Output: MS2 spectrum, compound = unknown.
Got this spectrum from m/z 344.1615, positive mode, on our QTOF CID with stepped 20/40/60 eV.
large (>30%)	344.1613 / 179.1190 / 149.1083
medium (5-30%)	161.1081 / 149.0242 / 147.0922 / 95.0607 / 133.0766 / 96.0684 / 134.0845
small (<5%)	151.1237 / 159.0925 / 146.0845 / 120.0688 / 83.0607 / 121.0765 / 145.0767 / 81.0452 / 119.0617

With [M+H]+ as the ion type, we get M = 344.1615 - 1.0073 = 343.1542.
At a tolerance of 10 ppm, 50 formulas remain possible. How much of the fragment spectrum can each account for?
C15H22FN3O5 -0.4 ppm, 100%
C18H21N3O4 +3.0 ppm, 100%
C13H22ClN7O2 +5.5 ppm, 100%
C12H22N7O3P +6.0 ppm, 100%
C15H25N3O4S -6.9 ppm, 100%
Candidate C18H21N3O4 preferred (+3.0 ppm, RDBE 10); candidates such as C15H22FN3O5 achieve the same coverage only with more heteroatom kinds.
Annotated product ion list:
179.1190 C10H15N2O+, loss of C8H7NO3
161.1081 C10H13N2+, loss of C8H9NO4
149.1083 C9H13N2+, loss of C9H9NO4
149.0242 C8H5O3+, loss of C10H17N3O
147.0922 C9H11N2+, loss of C9H11NO4
134.0845 C8H10N2+, loss of C10H12NO4
133.0766 C8H9N2+, loss of C10H13NO4
96.0684 C5H8N2+, loss of C13H14NO4
95.0607 C5H7N2+, loss of C13H15NO4
Which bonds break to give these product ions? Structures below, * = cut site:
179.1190 *C(c1nccn1C)C1CCOCC1
149.0242 *C(=O)c1cccc2c1OCO2
96.0684 *C(*)c1nccn1C
95.0607 *C(*)c1nccn1C
Conclusion: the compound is Cn1ccnc1C(NC(=O)c1cccc2c1OCO2)C1CCOCC1, formula C18H21N3O4.
